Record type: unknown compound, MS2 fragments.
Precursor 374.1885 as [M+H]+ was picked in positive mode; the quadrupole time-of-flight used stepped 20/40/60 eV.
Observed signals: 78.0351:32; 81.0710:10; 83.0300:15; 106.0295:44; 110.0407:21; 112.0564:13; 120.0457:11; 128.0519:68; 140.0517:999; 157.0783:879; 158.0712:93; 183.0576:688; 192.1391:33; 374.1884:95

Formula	C20H24FN3O3
Smiles	COc1ccnc(CNC(=O)NC2CC(Oc3ccccc3)C2(C)C)c1F
Name	3-[(1S,3R)-2,2-dimethyl-3-phenoxycyclobutyl]-1-[(3-fluoro-4-methoxypyridin-2-yl)methyl]urea
